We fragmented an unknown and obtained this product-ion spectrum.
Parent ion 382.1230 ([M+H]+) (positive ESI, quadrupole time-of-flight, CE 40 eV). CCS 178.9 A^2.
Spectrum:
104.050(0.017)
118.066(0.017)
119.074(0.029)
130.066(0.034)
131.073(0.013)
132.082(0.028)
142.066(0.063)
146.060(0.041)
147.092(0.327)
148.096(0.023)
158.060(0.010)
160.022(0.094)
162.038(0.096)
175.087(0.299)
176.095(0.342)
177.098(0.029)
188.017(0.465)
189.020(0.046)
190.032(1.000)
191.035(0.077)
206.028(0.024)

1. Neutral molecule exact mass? 381.1147
2. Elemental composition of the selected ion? C20H20N3O3S+
3. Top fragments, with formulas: 190.032 C10H8NOS+, 188.017 C10H6NOS+, 176.095 C10H12N2O+, 175.087 C10H11N2O+, 147.092 C9H11N2+
4. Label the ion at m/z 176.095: C10H12N2O+
5. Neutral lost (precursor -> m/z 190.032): C10H12N2O2
6. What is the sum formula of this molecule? C20H19N3O3S
7. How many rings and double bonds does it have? 13
8. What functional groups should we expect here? lactam, sulfonamide, benzene ring, pyridine, piperazine
9. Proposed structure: N1CCN(S(=O)(=O)c2c(C)ccc3cccnc23)C(c2ccccc2)C1=O
